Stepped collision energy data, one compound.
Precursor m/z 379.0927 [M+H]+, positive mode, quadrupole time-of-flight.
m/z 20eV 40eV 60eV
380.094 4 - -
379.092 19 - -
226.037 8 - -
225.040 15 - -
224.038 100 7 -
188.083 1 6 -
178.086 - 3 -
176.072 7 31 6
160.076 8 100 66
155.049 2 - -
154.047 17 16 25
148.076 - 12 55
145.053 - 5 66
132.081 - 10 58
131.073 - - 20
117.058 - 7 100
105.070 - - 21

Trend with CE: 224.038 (C10H10NO3S+) dominant early, 117.058 (C8H7N+) dominant late.
Major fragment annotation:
224.038 C10H10NO3S+; 160.076 C10H10NO+; 154.047 C8H6F2N+; 148.076 C9H10NO+; 145.053 C9H7NO+; 132.081 C9H10N+; 131.073 C9H9N+; 117.058 C8H7N+
What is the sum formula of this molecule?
C18H16F2N2O3S
Structural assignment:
CC1(C)C(=O)Nc2ccc(S(=O)(=O)N3Cc4cc(F)c(F)cc4C3)cc21
What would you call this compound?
5-[(5,6-difluoro-2,3-dihydro-1H-isoindol-2-yl)sulfonyl]-3,3-dimethyl-2,3-dihydro-1H-indol-2-one
